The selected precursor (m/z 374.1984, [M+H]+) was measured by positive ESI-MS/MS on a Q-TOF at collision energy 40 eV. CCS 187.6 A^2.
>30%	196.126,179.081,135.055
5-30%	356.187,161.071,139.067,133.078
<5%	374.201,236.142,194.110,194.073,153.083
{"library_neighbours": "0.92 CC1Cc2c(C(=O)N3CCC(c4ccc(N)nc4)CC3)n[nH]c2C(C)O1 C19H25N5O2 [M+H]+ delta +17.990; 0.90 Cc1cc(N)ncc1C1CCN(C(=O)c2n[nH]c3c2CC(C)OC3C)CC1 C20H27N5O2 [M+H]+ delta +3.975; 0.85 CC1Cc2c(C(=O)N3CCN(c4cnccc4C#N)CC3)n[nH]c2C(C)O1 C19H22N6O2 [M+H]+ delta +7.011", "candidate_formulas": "C19H24FN5O2 (-0.7 ppm), C11H26ClF2N9O (-1.5 ppm), C13H26F3N5O4 (-6.9 ppm); 51 CHNOPSFCl formulas within 10 ppm", "formula": "C19H24FN5O2", "smiles": "Fc1cncc(N2CCCN(C(=O)c3n[nH]c4c3CC(C)OC4C)CC2)c1"}
